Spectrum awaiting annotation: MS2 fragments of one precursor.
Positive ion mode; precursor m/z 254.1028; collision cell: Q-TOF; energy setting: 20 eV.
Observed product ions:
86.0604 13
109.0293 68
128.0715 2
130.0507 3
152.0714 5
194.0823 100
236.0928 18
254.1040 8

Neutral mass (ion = [M+H]+): 254.1028 - 1.0073 = 253.0955 Da.
Entry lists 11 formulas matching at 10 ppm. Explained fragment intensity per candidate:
C12H15NO5 +2.0 ppm, 100%
C10H17F2NO2S +2.8 ppm, 65%
C7H16ClN5O3 +5.4 ppm, 65%
C10H12FN5O2 -7.8 ppm, 42%
Fragment-based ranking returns C12H15NO5; error = +2.0 ppm, RDBE = 6.
Consistent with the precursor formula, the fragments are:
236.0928 C12H14NO4+, loss of water (H2O)
194.0823 C10H12NO3+, loss of acetic acid (C2H4O2)
152.0714 C8H10NO2+, loss of C4H6O3
109.0293 C6H5O2+, loss of C6H11NO3
86.0604 C4H8NO+, loss of C8H8O4
Substructures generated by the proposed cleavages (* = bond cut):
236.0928 *C(=O)CC1COCCN1C(=O)c1occc1C
194.0823 *C1COCCN1C(=O)c1occc1C
152.0714 *CCN(*)C(=O)c1occc1C
109.0293 *C(=O)c1occc1C
Pretty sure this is Cc1ccoc1C(=O)N1CCOCC1CC(=O)O - formula checks out as C12H15NO5.
